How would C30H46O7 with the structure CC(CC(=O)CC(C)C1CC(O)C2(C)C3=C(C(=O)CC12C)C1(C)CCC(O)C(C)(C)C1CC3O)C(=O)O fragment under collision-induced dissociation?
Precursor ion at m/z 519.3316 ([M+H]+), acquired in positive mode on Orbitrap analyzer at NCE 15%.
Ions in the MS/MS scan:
233.1533; 3 = C15H21O2+ | 371.2200; 5 = C23H31O4+ | 389.2315; 3 = C23H33O5+ |
447.2891; 5 = C30H39O3+ | 465.2990; 15 = C30H41O4+ | 483.3098; 50 = C30H43O5+ |
501.3201; 100 = C30H45O6+
